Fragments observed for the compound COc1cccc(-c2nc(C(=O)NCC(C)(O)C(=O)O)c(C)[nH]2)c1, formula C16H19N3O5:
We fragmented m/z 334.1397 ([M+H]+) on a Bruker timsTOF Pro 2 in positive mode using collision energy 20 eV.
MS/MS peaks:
strong (>30%): 215.082 334.140
medium (5-30%): 233.093 288.135 316.129
Ion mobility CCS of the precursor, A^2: 183.5
